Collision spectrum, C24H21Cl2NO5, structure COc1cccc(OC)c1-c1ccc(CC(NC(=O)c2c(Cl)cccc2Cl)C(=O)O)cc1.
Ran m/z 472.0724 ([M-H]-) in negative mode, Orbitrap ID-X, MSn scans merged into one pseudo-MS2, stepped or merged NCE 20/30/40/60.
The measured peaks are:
strong (>30%): 197.0604 [C13H9O2-] 212.0838 225.0915 [C15H13O2-] 283.0966 [C17H15O4-] 326.1022 [C18H16NO5-] 472.0709 [C24H20Cl2NO5-]
medium (5-30%): 144.9617 [C6H3Cl2-] 169.0658 [C12H9O-] 196.0526 208.0525 209.0604 [C14H9O2-] 210.0682 223.0759 [C15H11O2-] 224.0836 227.1073 [C15H15O2-] 239.1070 [C16H15O2-]
weak (<5%): 41.9983 [CNO-] 135.0451 [C8H7O2-] 164.9985 [C8H4ClNO-] 282.1124 [C17H16NO3-]
